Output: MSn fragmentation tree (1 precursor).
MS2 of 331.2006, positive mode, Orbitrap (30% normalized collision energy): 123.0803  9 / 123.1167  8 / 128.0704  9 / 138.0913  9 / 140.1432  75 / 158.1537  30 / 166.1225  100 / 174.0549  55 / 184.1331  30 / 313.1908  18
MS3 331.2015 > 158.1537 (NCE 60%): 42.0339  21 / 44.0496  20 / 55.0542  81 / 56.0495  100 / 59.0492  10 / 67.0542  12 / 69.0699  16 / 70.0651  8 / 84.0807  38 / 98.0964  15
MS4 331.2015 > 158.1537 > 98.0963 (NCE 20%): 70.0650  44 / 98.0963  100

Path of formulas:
C19H27N2O3+ -(C10H7NO2)-> C9H20NO+ -(C3H8O)-> C6H12N+
PRECURSOR_TYPE: [M+H]+. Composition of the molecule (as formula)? C19H26N2O3. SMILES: COc1ccc2[nH]c(C(=O)N3CCC(CC(C)(C)O)CC3)cc2c1.
